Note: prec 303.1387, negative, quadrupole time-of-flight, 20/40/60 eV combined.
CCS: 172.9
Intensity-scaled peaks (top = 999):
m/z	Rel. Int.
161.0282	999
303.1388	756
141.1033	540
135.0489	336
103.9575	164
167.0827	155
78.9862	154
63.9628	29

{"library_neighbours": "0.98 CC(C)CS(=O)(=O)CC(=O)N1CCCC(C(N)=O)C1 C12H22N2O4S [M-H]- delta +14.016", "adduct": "[M-H]-", "candidate_formulas": "C13H24N2O4S (+1.0 ppm), C14H25O5P (+6.6 ppm), C11H23F3N2O2S (+9.0 ppm); 30 CHNOPSFCl formulas within 10 ppm", "formula": "C13H24N2O4S", "rdbe": "3", "smiles": "O=S(=O)(CC(=O)N1CC(C(N)=O)CCC1C)CC(C)C"}
